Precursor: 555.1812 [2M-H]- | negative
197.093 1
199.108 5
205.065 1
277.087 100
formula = C10H18N2O5S
fragments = 277.087 C10H17N2O5S-, 199.108 C9H15N2O3-
smiles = CN(CCC(=O)O)C(=O)C1CCCN1S(C)(=O)=O
name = 3-[1-(1-methanesulfonylpyrrolidin-2-yl)-N-methylformamido]propanoic acid
instrument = Bruker timsTOF Pro 2
collision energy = 20 eV
ccs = 225.2
